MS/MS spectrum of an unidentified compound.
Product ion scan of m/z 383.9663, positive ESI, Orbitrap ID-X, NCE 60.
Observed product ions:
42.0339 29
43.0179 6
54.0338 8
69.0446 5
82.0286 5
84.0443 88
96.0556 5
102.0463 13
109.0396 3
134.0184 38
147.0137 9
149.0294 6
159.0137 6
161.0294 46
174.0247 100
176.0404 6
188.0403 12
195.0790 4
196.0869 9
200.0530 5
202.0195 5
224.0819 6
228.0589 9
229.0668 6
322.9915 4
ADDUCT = [M+H]+
FRAGMENTS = 229.0668 C12H11N3S+; 228.0589 C12H10N3S+; 188.0403 C10H8N2S+; 174.0247 C9H6N2S+; 161.0294 C9H7NS+; 84.0443 C4H6NO+; 54.0338 C3H4N+; 42.0339 C2H4N+
FORMULA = C13H10IN3OS
RDBE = 10
CLASS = Organoheterocyclic compounds > Azoles > Thiazoles
SMILES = CC1=NN(c2nc(-c3ccc(I)cc3)cs2)C(=O)C1
